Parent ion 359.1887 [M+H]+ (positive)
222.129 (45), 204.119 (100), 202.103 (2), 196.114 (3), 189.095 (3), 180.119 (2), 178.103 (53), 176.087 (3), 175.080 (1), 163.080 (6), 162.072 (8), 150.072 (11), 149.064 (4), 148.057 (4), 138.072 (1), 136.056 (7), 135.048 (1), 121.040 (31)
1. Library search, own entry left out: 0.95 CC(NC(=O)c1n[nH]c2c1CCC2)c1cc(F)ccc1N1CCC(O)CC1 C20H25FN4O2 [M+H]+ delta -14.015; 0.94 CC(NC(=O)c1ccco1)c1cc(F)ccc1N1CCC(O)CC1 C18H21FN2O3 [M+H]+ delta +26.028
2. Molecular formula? C19H23FN4O2
3. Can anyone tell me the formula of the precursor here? C19H24FN4O2+
4. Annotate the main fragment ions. 222.129 C13H17FNO+, 204.119 C13H15FN+, 178.103 C11H13FN+, 150.072 C9H9FN+, 121.040 C6H5N2O+
5. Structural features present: alcohol, aniline nitrogen, urea, benzene ring, pyridine, piperidine, aryl fluoride
6. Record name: 1-{1-[5-fluoro-2-(4-hydroxypiperidin-1-yl)phenyl]ethyl}-3-(pyridin-3-yl)urea
7. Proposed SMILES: CC(NC(=O)Nc1cccnc1)c1cc(F)ccc1N1CCC(O)CC1
8. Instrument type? Bruker timsTOF Pro 2
9. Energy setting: 40 eV
10. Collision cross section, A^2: 186.2
